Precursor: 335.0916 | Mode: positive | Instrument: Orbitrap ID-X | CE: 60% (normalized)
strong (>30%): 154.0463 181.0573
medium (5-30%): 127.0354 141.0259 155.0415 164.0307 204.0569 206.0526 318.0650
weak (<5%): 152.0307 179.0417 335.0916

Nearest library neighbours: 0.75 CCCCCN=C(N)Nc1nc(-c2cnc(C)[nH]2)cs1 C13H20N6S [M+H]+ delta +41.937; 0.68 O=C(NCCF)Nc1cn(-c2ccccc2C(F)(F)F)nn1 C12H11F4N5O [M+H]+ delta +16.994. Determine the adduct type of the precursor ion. [M+H]+. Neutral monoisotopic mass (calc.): 334.0842. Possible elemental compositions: C16H10F4N4 (+0.5 ppm), C14H7FN10 (+1.2 ppm), C10H20F2N2O4S2 (+3.2 ppm), C15H14F4O4 (+4.5 ppm); 48 CHNOPSFCl formulas within 5 ppm. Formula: C16H10F4N4. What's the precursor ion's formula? C16H11F4N4+. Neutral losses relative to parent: H3N (ammonia) to 318.0650. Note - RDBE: 12. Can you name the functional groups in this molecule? aniline nitrogen, benzene ring, pyrimidine, aryl fluoride. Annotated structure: Fc1cc(F)cc(Nc2ccnc(Nc3cc(F)cc(F)c3)n2)c1. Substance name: N-[2-(3,5-difluoroanilino)-4-pyrimidinyl]-N-(3,5-difluorophenyl)amine.
